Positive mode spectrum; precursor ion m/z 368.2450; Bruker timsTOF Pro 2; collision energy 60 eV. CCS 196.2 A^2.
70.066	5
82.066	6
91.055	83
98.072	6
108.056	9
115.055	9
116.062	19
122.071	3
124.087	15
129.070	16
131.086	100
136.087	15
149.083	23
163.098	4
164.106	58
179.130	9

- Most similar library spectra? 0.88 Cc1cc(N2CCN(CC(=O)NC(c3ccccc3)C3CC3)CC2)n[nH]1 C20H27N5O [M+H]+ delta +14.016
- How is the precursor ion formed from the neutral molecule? [M+H]+
- What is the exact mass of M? 367.2372
- What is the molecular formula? C21H29N5O
- Which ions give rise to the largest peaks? 164.106 C10H14NO+, 149.083 C7H9N4+, 136.087 C7H10N3+, 131.086 C10H11+, 129.070 C10H9+, 124.087 C6H10N3+, 116.062 C9H8+, 91.055 C7H7+
- Are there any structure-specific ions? 91.055 = benzyl/tropylium
- What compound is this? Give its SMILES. Cc1cc(N2CCN(CC(=O)N(C)C3CCCc4ccccc43)CC2)n[nH]1
